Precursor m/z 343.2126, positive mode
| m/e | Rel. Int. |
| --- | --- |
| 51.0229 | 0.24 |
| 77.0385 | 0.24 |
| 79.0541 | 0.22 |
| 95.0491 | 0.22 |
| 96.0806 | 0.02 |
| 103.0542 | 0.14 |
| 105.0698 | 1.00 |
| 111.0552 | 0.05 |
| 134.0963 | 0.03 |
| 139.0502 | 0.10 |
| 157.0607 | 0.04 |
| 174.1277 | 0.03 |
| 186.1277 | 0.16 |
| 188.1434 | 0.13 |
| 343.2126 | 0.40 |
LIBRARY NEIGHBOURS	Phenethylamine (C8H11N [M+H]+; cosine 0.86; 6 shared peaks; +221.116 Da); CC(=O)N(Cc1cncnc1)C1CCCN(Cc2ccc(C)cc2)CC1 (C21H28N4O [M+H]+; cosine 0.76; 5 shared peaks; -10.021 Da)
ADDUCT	[M+H]+
NEUTRAL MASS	342.2056
FORMULA	C19H26N4O2
FRAGMENTS	105.0698 C8H9+, 95.0491 C6H7O+, 79.0541 C6H7+, 77.0385 C6H5+, 51.0229 C4H3+
GROUPS	amide, lactam, tertiary amine, benzene ring, pyrrolidine
SMILES	CN1N=C(C(=O)NCC2CCN(CCc3ccccc3)C2)CCC1=O
INSTRUMENT	Orbitrap ID-X, MSn scans merged into one pseudo-MS2
COLLISION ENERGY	stepped or merged NCE 20/40/45/60
